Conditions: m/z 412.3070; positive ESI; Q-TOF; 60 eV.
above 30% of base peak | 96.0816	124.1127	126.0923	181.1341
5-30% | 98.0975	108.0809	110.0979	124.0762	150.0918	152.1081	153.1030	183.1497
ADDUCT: [M+H]+
FORMULA: C24H37N5O
SMILES: Cn1c(CCN2CCC(C(=O)NCCCN3CCCCC3)CC2)nc2ccccc21
